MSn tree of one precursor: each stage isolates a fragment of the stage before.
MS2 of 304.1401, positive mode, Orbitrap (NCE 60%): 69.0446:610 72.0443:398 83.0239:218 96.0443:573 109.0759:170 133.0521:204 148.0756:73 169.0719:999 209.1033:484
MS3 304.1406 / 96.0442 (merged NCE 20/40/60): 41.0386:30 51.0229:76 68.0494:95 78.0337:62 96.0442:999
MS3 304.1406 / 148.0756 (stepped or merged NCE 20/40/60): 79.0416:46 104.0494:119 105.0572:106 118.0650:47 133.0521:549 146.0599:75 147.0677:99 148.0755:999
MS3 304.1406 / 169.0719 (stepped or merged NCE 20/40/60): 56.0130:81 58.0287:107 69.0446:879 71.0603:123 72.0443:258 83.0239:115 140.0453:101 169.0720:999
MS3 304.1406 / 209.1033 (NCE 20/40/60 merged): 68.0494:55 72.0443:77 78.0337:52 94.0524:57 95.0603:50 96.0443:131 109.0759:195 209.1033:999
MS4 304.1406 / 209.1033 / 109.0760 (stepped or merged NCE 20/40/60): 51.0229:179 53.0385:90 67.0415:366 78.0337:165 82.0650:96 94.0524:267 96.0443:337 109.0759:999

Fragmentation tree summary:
C14H18N5O3+, minus C9H12N4O2 gives C5H6NO+
C14H18N5O3+, minus C5H8N4O2 gives C9H10NO+
C14H18N5O3+, minus C8H9NO gives C6H9N4O2+
C14H18N5O3+, minus C5H5NO gives C9H13N4O2+
- Adduct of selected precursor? [M+H]+
- What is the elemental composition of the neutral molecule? C14H17N5O3
- Propose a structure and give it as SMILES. COc1nc(OC)nc(N2CC(COc3cccnc3)C2)n1
- What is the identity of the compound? 2,4-dimethoxy-6-{3-[(pyridin-3-yloxy)methyl]azetidin-1-yl}-1,3,5-triazine
